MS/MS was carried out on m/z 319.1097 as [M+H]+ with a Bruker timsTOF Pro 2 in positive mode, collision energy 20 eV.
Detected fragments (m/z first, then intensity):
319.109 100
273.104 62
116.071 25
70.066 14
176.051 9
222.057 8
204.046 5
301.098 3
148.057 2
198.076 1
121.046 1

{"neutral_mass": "318.1016", "precursor_ion": "C16H16FN2O4+", "fragments": "273.104 C15H14FN2O2+, 204.046 C11H7FNO2+, 176.051 C10H7FNO+, 116.071 C5H10NO2+, 70.066 C4H8N+", "neutral_losses": "CH2O2 (formic acid (or H2O + CO)) to 273.104", "diagnostic_ions": "70.066 = pyrrolinium (proline/pyrrolidine immonium)", "formula": "C16H15FN2O4", "rdbe": "10", "groups": "carboxylic acid, amide, benzene ring, pyrrolidine, aryl fluoride", "name": "(2R)-1-{2-[2-(4-fluorophenyl)-1,3-oxazol-4-yl]acetyl}pyrrolidine-2-carboxylic acid", "smiles": "O=C(O)C1CCCN1C(=O)Cc1coc(-c2ccc(F)cc2)n1"}
